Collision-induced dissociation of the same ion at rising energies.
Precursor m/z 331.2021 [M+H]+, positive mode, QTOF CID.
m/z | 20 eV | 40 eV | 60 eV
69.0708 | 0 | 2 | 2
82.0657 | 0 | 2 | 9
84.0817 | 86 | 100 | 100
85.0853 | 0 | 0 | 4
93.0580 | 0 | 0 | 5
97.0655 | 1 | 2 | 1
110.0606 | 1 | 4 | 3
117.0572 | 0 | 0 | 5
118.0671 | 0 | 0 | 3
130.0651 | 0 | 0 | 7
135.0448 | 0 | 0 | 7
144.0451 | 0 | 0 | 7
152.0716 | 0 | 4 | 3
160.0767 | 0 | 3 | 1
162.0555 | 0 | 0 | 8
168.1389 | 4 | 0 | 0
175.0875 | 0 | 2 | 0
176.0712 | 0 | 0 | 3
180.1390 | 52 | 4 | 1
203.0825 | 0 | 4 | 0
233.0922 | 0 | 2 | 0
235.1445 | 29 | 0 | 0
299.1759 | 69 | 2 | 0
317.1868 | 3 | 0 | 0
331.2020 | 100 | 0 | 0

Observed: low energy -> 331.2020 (C19H27N2O3+) base peak; high energy -> 84.0817 (C5H10N+) base peak.
formula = C19H26N2O3
name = methyl 3-{[1-(2-cyclobutylacetyl)piperidin-4-yl]amino}benzoate
smiles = COC(=O)c1cccc(NC2CCN(C(=O)CC3CCC3)CC2)c1
